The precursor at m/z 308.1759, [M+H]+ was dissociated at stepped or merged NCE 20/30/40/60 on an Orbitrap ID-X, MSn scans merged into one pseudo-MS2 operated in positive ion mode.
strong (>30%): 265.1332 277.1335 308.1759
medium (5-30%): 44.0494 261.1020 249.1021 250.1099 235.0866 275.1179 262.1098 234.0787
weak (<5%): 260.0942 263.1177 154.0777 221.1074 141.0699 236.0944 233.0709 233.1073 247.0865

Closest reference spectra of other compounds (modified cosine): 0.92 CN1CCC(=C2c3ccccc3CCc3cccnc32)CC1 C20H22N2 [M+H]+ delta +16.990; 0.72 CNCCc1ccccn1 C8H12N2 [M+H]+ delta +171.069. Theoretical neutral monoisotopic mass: 307.1685. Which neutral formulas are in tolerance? C19H21N3O (+0.5 ppm), C11H25N5O3S (+2.6 ppm), C17H26NO2P (-4.9 ppm); 8 CHNOPSFCl formulas within 5 ppm. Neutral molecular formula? C19H21N3O. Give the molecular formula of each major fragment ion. 277.1335 C18H17N2O+, 275.1179 C18H15N2O+, 265.1332 C17H17N2O+, 261.1020 C17H13N2O+, 250.1099 C16H14N2O+, 249.1021 C16H13N2O+, 235.0866 C15H11N2O+, 44.0494 C2H6N+. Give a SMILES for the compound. CN1CCC(=C2c3ccccc3CCn3c(C=O)cnc32)CC1. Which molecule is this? Alcaftadine.
